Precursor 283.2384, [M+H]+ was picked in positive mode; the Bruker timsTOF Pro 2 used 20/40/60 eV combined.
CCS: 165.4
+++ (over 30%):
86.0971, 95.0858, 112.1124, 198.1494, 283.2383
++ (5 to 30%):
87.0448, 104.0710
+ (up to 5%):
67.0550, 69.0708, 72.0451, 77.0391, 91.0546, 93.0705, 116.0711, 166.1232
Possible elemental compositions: C16H30N2O2 (+1.4 ppm), C9H27FN8O (+6.9 ppm)
Composition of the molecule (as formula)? C16H30N2O2
Assign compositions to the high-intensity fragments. 198.1494 C11H20NO2+; 112.1124 C7H14N+; 104.0710 C4H10NO2+; 95.0858 C7H11+; 86.0971 C5H12N+
Q: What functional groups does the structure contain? amide, methoxy, tertiary amine, piperidine
Write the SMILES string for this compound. C1CCN(C2(CNC(=O)CCOC)CCCCC2)CC1
Compound: 3-methoxy-N-{[1-(piperidin-1-yl)cyclohexyl]methyl}propanamide
